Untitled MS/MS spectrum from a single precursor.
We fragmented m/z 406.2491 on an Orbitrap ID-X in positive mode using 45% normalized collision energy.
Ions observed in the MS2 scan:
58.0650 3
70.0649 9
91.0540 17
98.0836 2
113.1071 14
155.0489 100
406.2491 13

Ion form [M+H]+; neutral M computed as 406.2491 - 1.0073 = 405.2418.
Of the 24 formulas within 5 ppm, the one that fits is C25H31N3O2 (+0.5 ppm, RDBE 12).
Breaking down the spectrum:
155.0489 C11H7O+, loss of C14H25N3O
113.1071 C6H13N2+, loss of C19H19NO2
91.0540 C7H7+, loss of C18H25N3O2
70.0649 C4H8N+, loss of C21H24N2O2
Explained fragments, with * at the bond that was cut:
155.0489 *C(=O)c1cccc2ccccc12
113.1071 *CN1CCN(C)CC1
The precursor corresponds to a C25H31N3O2 species with structure CN1CCN(CC#CCOC2CCN(C(=O)c3cccc4ccccc34)CC2)CC1.
